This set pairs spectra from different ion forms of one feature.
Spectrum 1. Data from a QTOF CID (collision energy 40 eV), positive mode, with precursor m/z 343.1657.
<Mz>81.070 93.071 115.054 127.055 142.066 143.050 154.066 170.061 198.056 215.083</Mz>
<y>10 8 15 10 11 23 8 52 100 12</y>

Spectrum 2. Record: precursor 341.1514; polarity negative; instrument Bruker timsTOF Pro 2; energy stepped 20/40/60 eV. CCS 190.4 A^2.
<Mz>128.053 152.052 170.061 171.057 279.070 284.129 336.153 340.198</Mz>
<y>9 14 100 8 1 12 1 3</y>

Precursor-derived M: 342.1584 from 343.1657 as [M+H]+, 342.1587 from 341.1514 as [M-H]-.
FORMULA	C19H22N2O4
FRAGMENTS	from the [M-H]- precursor, 284.129 C17H18NO3-; 171.057 C10H7N2O-; 170.061 C11H8NO-; 152.052 C11H6N-; 128.053 C9H6N-
SMILES	O=C(NC1(CCO)CCOCC1)c1noc2c1CCc1ccccc1-2
